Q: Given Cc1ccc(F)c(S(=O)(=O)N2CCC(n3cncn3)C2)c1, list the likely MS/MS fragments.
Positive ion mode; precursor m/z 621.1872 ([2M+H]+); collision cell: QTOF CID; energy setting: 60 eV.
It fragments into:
173.0069 / 100% C7H6FO2S+ | 311.0975 / 68% C13H16FN4O2S+ | 109.0440 / 12% C7H6F+ | 70.0398 / 8% C2H4N3+ | 68.0495 / 4% C4H6N+
CCS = 234.5
